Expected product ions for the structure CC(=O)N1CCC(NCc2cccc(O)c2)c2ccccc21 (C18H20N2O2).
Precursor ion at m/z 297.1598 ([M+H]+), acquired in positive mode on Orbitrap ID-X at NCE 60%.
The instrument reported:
Abundant (>30%): 132.0805
Less abundant (5-30%): 115.0540, 117.0570, 130.0650
Low abundance (<5%): 43.0178, 105.0696, 133.0645, 156.0806
